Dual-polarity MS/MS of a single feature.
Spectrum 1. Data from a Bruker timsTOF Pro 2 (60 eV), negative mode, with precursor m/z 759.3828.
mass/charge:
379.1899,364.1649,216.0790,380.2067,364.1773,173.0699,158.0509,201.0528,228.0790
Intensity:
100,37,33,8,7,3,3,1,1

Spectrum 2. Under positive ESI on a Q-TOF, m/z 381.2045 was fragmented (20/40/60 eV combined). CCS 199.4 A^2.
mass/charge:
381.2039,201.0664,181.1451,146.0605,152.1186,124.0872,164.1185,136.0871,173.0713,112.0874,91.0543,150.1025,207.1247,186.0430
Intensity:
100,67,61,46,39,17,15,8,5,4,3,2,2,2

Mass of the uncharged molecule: 380.1950 from 759.3828 as [2M-H]-; 380.1972 from 381.2045 as [M+H]+.
Formula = C20H24N6O2
Fragments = from the [2M-H]- precursor, 379.1899 C20H23N6O2-; 364.1773 C20H22N5O2-; 216.0790 C11H10N3O2-
Smiles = CCn1cnnc1C1CCCN(C(=O)c2cc(-c3ccc(OC)cc3)n[nH]2)C1
